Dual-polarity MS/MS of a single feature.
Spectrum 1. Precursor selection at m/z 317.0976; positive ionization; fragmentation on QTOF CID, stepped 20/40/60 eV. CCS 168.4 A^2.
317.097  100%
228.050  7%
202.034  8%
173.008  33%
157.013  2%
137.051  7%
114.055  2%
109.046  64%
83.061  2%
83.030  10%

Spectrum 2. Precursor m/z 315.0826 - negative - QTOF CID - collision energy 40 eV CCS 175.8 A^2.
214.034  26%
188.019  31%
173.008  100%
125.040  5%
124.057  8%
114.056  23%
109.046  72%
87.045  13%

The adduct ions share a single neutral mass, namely 316.0903 from 317.0976 as [M+H]+, 316.0899 from 315.0826 as [M-H]-.
{"formula": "C13H17FN2O4S", "fragments": "from the [M+H]+ precursor, 228.050 C10H11FNO2S+; 202.034 C8H9FNO2S+; 173.008 C7H6FO2S+; 109.046 C7H6F+", "smiles": "O=S(=O)(c1ccc(F)c(C)c1)N1CC(NC(=O)COC)C1"}
